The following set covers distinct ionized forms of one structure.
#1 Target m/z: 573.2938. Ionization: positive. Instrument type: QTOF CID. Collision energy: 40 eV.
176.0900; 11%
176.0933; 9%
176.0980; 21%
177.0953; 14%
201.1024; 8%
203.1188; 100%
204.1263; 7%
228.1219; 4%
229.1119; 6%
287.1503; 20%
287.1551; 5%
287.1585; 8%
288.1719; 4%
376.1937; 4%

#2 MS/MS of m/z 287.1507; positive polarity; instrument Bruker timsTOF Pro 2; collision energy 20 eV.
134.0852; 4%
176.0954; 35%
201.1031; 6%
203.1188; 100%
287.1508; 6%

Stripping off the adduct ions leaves 286.1433 from 573.2938 as [2M+H]+, 286.1434 from 287.1507 as [M+H]+.
Question: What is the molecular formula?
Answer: C15H18N4O2
Question: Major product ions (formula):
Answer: from the [M+H]+ precursor, 203.1188 C12H15N2O+, 201.1031 C12H13N2O+, 176.0954 C10H12N2O+, 134.0852 C8H10N2+
Question: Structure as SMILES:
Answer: CC(=O)N1CCc2cc(NC(C)c3nc(C)no3)ccc21
